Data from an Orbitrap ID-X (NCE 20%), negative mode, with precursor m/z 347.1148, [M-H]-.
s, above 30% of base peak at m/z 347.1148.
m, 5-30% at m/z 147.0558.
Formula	C19H16N4O3
Groups	amide, benzene ring, imidazole
Smiles	c1c(C(=O)Nc2ccc(C)c(-c3ncco3)c2)ccc2[nH]c(=O)n(C)c12
